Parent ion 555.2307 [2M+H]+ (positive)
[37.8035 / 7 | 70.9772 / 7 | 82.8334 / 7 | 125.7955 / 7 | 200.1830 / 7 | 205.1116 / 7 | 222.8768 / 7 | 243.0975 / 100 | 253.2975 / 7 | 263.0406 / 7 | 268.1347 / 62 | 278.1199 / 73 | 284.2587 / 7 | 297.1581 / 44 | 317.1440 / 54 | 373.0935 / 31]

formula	C15H16FNO3
precursor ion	C30H33F2N2O6+
rdbe	8
instrument	Bruker timsTOF Pro 2
collision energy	20 eV
ccs	228.9
